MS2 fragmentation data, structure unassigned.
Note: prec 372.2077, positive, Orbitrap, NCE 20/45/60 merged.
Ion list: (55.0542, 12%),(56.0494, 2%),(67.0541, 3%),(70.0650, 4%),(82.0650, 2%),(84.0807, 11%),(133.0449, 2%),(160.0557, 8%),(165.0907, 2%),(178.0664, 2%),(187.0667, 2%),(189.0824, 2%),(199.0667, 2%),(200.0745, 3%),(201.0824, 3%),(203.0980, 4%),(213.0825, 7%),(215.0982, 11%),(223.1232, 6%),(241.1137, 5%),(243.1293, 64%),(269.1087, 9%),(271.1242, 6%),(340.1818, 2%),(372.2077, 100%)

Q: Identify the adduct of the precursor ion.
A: [M+H]+
Q: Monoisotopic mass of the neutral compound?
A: 371.2009
Q: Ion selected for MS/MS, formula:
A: C21H27FN3O2+
Q: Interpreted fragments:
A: 243.1293 C15H16FN2+; 215.0982 C13H12FN2+; 55.0542 C4H7+
Q: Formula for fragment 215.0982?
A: C13H12FN2+
Q: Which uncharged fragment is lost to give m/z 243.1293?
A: C6H11NO2
Q: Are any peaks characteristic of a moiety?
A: 84.0807 = tetrahydropyridinium (piperidine type)
Q: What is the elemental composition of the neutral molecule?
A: C21H26FN3O2
Q: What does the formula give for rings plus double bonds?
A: 10
Q: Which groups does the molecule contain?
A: amide, methoxy, aniline nitrogen, benzene ring, pyridine, piperidine, aryl fluoride
Q: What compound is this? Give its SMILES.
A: Fc1ccc2nc(COC)cc(N3CCCC(C(=O)NCC4CC4)C3)c2c1
